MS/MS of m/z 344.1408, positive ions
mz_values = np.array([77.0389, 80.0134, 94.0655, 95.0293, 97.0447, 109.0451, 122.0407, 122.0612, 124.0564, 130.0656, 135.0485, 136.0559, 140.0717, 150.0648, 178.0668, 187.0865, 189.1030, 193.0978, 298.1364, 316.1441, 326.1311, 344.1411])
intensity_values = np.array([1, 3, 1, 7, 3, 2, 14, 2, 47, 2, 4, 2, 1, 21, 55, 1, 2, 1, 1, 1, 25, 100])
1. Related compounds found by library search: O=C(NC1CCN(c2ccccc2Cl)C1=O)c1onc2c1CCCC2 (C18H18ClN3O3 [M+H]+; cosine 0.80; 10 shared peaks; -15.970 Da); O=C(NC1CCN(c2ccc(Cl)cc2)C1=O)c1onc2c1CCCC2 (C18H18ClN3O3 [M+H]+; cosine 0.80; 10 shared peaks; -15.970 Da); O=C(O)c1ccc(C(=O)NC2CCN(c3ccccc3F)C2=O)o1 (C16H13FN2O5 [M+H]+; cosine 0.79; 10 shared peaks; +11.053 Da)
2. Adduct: [M+H]+
3. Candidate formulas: C18H18FN3O3 (+0.9 ppm), C9H23FN7O2PS (-5.9 ppm), C13H21N5O4S (+6.1 ppm), C10H23ClFN7OS (-6.4 ppm), C18H18F5N (-7.0 ppm); 57 CHNOPSFCl formulas within 10 ppm
4. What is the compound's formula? C18H18FN3O3
5. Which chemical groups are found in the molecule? amide; lactam; benzene ring; aryl fluoride
6. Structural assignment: O=C(NC1CCN(c2ccc(F)cc2)C1=O)c1onc2c1CCCC2
7. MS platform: Bruker timsTOF Pro 2
8. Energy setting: 20/40/60 eV combined
9. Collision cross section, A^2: 184.8
